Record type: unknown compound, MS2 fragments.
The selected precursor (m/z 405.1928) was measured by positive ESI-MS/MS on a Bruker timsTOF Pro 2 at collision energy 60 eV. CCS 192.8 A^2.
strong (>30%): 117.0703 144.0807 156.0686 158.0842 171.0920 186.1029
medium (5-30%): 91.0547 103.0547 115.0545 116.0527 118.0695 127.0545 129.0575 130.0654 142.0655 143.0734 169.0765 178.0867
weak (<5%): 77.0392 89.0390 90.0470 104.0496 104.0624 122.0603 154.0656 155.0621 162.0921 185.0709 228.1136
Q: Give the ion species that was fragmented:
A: [M+H]+
Q: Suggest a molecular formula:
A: C23H24N4O3
Q: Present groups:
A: amide; lactam; benzene ring; imidazole
Q: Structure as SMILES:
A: c1(C(C)NC(=O)COc2cccc(N3CCCC3=O)c2)ccc(-n2ccnc2)cc1
